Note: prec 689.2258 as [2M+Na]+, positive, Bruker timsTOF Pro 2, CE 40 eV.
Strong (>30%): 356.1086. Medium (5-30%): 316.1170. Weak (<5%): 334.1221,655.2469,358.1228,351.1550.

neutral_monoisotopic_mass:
333.1188
Composition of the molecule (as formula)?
C15H18F3NO4
